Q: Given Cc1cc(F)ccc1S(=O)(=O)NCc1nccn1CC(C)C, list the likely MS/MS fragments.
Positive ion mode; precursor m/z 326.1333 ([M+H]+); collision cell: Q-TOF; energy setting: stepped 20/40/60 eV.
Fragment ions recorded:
81.0469 16
83.0611 4
95.0616 4
96.0817 3
109.0454 3
137.1079 62
326.1344 100
